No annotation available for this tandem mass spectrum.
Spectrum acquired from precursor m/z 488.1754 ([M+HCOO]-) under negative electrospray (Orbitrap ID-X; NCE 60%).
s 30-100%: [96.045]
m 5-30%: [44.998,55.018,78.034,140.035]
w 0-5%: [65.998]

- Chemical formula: C24H27ClFN3O2
- Identified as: N-[(2-CHLORO-4-FLUOROPHENYL)METHYL]-2-[1-(PIPERIDINE-1-CARBONYL)-1,2,3,4-TETRAHYDROISOQUINOLIN-2-YL]ACETAMIDE
- Assigned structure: O=C(CN1CCc2ccccc2C1C(=O)N1CCCCC1)NCc1ccc(F)cc1Cl
